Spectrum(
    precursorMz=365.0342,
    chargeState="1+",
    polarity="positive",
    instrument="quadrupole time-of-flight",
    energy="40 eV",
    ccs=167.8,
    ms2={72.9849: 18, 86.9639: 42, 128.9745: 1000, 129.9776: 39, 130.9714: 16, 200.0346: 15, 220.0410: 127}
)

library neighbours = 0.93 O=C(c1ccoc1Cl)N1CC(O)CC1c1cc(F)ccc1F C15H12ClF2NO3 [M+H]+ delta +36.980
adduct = [M+H]+
formula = C14H12ClF3N2O2S
smiles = O=C(c1ccoc1Cl)N1CCCC(c2nc(C(F)(F)F)cs2)C1
